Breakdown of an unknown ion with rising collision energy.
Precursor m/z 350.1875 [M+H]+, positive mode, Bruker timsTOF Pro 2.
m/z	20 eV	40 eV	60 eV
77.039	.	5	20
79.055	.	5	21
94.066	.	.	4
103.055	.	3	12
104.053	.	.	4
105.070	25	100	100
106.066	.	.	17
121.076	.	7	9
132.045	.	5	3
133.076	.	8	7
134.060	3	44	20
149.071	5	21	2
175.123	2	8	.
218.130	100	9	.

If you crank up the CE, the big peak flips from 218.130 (C12H16N3O+) to 105.070 (C8H9+).
- Propose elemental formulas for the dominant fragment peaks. 218.130 C12H16N3O+; 134.060 C8H8NO+; 106.066 C7H8N+; 105.070 C8H9+; 103.055 C8H7+; 79.055 C6H7+; 77.039 C6H5+
- Composition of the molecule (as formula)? C21H23N3O2
- Best-matching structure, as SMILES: c1cc(CC(=O)Nc2c(C)cccc2-c2nc(C(C)C)no2)ccc1C
